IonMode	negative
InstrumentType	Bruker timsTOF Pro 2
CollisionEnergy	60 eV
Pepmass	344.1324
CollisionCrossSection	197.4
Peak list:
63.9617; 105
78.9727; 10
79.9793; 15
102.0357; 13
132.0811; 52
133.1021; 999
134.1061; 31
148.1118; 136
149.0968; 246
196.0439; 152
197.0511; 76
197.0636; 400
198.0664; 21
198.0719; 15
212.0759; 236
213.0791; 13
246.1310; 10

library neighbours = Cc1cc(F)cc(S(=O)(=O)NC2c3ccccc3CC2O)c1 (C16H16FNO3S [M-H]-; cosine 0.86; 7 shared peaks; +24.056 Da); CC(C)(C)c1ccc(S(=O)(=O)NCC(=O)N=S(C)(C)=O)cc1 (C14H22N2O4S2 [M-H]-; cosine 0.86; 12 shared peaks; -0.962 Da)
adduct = [M-H]-
formula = C19H23NO3S
smiles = N(C1c2ccccc2CC1O)S(=O)(=O)c1ccc(C(C)(C)C)cc1
